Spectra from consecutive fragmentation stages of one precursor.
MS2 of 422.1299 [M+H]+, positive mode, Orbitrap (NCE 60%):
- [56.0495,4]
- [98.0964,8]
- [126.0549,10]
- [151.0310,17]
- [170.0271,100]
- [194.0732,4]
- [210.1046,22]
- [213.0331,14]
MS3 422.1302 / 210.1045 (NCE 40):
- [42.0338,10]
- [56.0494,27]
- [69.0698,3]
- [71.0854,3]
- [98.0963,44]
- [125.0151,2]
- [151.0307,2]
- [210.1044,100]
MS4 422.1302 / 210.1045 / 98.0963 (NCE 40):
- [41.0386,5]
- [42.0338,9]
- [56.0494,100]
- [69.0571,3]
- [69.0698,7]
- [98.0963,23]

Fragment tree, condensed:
C20H25ClN3O3S+, minus C8H8N2O3S gives C12H17ClN+, minus C6H5Cl gives C6H12N+
- Empirical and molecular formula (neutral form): C20H24ClN3O3S
- What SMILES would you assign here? CC1(c2ccc(Cl)cc2)CCN(C(=O)NCc2ncccc2S(C)(=O)=O)CC1
